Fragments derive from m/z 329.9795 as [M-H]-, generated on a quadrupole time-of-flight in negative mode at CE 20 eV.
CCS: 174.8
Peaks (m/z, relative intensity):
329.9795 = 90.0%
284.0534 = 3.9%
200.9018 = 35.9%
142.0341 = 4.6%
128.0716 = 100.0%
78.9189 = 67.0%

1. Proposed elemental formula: C12H14BrNO3S
2. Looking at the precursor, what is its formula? C12H13BrNO3S-
3. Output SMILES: O=C(O)C1CCN(C(=O)Cc2ccc(Br)s2)CC1
4. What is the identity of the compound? 1-[2-(5-bromothiophen-2-yl)acetyl]piperidine-4-carboxylic acid
